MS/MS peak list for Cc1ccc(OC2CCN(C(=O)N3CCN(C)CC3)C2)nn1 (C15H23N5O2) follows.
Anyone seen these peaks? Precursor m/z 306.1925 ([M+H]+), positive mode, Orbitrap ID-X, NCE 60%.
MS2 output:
196.1451; 7 C10H18N3O+ | 127.0867; 100 C6H11N2O+ | 112.0633; 2 C5H8N2O+ | 101.1074; 11 C5H13N2+ | 99.0917; 32 C5H11N2+ | 98.0839; 28 C5H10N2+ | 96.0444; 40 C5H6NO+ | 85.0760; 17 C4H9N2+ | 84.0807; 3 C5H10N+ | 84.0682; 11 C4H8N2+ | 82.0651; 13 C5H8N+ | 70.0651; 14 C4H8N+ | 70.0287; 11 C3H4NO+ | 69.0334; 14 C4H5O+ | 68.0494; 16 C4H6N+ | 58.0651; 12 C3H8N+ | 56.0495; 11 C3H6N+ | 44.0495; 4 C2H6N+ | 42.0339; 6 C2H4N+ | 41.0386; 8 C3H5+
